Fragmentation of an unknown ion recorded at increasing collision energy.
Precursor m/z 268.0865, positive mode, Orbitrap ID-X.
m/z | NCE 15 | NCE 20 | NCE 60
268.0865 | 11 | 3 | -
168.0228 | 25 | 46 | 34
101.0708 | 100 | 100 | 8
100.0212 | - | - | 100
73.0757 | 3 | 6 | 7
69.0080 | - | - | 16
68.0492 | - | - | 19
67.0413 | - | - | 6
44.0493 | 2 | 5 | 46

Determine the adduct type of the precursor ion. [M+H]+
Fragment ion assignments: 168.0228 C6H6N3OS+, 101.0708 C4H9N2O+, 69.0080 C2HN2O+, 68.0492 C4H6N+, 44.0493 C2H6N+
Candidate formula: C10H13N5O2S
Best-matching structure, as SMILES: O=C(Nc1nc(C2CC2)ns1)NC1CCNC1=O
